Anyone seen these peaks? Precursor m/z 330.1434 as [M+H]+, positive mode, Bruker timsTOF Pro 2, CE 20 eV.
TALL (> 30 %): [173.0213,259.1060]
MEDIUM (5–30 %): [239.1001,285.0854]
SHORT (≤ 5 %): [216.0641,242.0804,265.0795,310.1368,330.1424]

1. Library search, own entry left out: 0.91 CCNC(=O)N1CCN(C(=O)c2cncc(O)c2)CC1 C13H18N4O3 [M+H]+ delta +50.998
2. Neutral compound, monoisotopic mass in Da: 329.1351
3. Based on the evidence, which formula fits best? C15H18F3N3O2
4. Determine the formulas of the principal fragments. 285.0854 C13H12F3N2O2+; 259.1060 C12H14F3N2O+; 173.0213 C8H4F3O+
5. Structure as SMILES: CCNC(=O)N1CCN(C(=O)c2ccccc2C(F)(F)F)CC1
